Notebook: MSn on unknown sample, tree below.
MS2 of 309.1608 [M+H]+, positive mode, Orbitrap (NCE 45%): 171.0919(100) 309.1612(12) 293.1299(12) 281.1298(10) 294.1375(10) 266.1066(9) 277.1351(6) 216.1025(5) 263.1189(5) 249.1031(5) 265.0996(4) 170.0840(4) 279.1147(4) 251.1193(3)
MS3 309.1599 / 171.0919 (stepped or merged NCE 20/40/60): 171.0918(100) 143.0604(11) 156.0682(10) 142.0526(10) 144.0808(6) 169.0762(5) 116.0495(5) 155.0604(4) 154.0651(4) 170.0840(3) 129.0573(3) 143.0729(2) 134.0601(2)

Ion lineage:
C19H21N2O2+, minus C8H10O2 gives C11H11N2+
Formula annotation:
C19H20N2O2
Any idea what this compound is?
Gts-21
SMILES:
COc1ccc(C=C2CCCN=C2c2cccnc2)c(OC)c1
